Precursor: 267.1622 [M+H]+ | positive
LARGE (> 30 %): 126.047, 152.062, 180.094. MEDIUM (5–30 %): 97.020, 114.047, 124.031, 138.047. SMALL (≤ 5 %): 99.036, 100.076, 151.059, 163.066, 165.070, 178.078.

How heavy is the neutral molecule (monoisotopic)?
266.1543
What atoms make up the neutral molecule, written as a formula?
C13H19FN4O
Precursor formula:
C13H20FN4O+
Identify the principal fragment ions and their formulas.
180.094 C9H11FN3+; 178.078 C9H9FN3+; 152.062 C7H7FN3+; 138.047 C6H5FN3+; 126.047 C5H5FN3+; 124.031 C5H3FN3+; 114.047 C4H5FN3+; 97.020 C4H2FN2+
Assigned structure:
Fc1cnc(N2CCCC2CN2CCOCC2)nc1
MS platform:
Bruker timsTOF Pro 2
Collision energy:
40 eV
Collision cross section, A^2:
156.7
